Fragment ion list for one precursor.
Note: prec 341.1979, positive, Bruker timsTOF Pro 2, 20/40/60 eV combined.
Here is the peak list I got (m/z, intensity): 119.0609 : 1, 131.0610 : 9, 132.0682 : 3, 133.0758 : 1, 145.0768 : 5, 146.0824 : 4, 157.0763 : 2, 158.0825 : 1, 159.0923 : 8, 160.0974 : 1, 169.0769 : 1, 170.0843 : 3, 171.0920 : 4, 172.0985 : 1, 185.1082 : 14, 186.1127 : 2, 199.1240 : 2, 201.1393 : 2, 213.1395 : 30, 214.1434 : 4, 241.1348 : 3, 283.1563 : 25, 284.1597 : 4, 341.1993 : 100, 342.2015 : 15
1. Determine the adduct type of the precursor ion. [M+H]+
2. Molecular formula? C19H24N4O2
3. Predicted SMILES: c1(C2CCCCC2)nc2ccccc2n1Cc1nc(CCOC)no1
